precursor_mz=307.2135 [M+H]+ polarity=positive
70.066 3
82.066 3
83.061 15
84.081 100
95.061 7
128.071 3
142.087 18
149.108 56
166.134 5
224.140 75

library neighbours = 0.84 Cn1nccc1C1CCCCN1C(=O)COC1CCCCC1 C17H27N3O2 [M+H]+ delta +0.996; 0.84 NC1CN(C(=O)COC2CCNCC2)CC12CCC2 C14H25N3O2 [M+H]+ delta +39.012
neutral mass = 306.2056
candidate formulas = C9H26N10S (-0.1 ppm), C16H26N4O2 (+2.1 ppm), C15H31ClN2O2 (-3.9 ppm), C11H27ClN8 (+4.9 ppm); 11 CHNOPSFCl formulas within 10 ppm
formula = C16H26N4O2
diagnostic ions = 84.081 = tetrahydropyridinium (piperidine type)
rdbe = 6
smiles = Cn1nccc1C1CCCCN1C(=O)COC1CCNCC1
instrument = Bruker timsTOF Pro 2
collision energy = 40 eV
ccs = 172.9
